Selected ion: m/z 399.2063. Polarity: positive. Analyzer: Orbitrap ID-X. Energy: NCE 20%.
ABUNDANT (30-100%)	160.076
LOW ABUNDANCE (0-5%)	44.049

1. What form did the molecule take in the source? [M+H]+
2. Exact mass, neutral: 398.1994
3. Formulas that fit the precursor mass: C26H26N2O2 (-1.0 ppm), C13H28ClF5N6 (+1.5 ppm), C15H28F6N2O3 (-3.5 ppm), C15H29ClF2N6O2 (-4.6 ppm); 42 CHNOPSFCl formulas within 5 ppm
4. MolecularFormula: C26H26N2O2
5. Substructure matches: amide; lactam; benzene ring
6. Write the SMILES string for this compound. CC(NC(=O)C(Cc1ccccc1)Cc1ccccc1)c1ccc2c(c1)CC(=O)N2
